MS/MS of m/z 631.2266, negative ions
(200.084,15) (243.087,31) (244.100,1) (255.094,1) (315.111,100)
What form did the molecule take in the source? [2M-H]-. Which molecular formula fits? C15H16N4O4. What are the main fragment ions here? 315.111 C15H15N4O4-; 200.084 C11H10N3O-. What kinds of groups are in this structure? carboxylic acid, amide, benzene ring, pyrazole. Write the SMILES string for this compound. Cn1nccc1C(=O)Nc1ccc(C(=O)NCCC(=O)O)cc1. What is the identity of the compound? 3-{[4-(1-methyl-1H-pyrazole-5-amido)phenyl]formamido}propanoic acid. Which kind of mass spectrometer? Bruker timsTOF Pro 2. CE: 20/40/60 eV combined. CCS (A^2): 245.2.
